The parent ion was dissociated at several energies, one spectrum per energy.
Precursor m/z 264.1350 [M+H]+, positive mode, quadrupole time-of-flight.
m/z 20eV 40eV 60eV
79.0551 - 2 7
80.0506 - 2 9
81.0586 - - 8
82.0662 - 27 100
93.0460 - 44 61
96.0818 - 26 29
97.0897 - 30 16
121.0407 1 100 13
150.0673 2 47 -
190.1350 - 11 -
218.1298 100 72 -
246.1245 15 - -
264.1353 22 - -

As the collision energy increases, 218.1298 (C12H16N3O+) gives way to 82.0662 (C5H8N+) as the dominant ion.
Anyone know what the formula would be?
C13H17N3O3
Give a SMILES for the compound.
Cc1ccc(C(=O)N2CCCC(C)(C(=O)O)C2)nn1
Molecule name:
3-methyl-1-(6-methylpyridazine-3-carbonyl)piperidine-3-carboxylic acid
